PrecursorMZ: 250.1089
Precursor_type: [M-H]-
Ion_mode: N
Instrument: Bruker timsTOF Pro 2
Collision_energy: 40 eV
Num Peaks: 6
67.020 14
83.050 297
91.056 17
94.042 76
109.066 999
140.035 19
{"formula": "C13H17NO4", "smiles": "CC(C)c1ccoc1C(=O)NC1CC(C(=O)O)C1"}
